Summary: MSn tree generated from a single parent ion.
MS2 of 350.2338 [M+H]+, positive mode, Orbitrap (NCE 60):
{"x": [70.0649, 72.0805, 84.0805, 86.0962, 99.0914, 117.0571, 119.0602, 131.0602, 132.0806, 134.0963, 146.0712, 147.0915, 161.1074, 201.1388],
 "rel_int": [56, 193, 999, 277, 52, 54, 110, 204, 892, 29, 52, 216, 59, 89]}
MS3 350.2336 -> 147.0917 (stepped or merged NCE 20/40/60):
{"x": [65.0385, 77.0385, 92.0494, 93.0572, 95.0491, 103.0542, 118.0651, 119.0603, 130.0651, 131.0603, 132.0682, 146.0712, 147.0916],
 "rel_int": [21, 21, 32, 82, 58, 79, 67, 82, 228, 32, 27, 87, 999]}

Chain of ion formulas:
C21H28N5+ -(C12H17N3)-> C9H11N2+
{"formula": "C21H27N5", "class": "Aminoquinolines and derivatives", "smiles": "NCCCCN(Cc1nc2ccccc2[nH]1)C1CCCc2cccnc21"}
